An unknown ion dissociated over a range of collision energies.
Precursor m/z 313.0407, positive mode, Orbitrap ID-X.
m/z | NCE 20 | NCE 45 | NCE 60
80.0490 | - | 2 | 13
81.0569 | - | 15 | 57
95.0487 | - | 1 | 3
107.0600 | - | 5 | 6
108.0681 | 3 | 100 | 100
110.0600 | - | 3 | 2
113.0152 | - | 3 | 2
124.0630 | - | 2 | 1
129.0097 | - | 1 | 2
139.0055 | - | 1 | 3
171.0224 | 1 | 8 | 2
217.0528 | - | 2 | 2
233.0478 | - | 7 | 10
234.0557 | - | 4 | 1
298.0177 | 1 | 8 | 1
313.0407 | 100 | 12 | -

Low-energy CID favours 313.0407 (C13H14ClN2O3S+), whereas high-energy CID favours 108.0681 (C6H8N2+).
Adduct: [M+H]+
Fragments: 108.0681 C6H8N2+; 80.0490 C5H6N+
Formula: C13H13ClN2O3S
Smiles: COc1ccc(Cl)cc1S(=O)(=O)Nc1ccnc(C)c1
